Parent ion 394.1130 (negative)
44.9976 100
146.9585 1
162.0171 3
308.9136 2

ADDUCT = [M+HCOO]-
NEUTRAL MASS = 349.1150
FORMULA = C16H14F3N5O
PRECURSOR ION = C17H15F3N5O3-
GROUPS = pyridine; pyrazole; pyrimidine; trifluoromethyl
SMILES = Cc1cc(N2CC(Oc3ccnc(C(F)(F)F)c3)C2)n2nccc2n1
INSTRUMENT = Orbitrap ID-X, MSn scans merged into one pseudo-MS2
COLLISION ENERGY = merged NCE 15/20/40/60
